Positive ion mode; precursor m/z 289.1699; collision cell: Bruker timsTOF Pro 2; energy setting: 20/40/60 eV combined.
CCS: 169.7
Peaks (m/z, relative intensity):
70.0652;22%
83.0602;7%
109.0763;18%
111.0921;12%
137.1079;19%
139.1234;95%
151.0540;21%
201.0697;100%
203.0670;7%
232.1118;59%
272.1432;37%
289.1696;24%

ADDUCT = [M+H]+
NEUTRAL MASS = 288.1620
PRECURSOR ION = C12H25N4O2S+
NEUTRAL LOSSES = H3N (ammonia) to 272.1432
FORMULA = C12H24N4O2S
RDBE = 3
SMILES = CCc1nn(C)c(CC)c1S(=O)(=O)N(C)C(C)CN
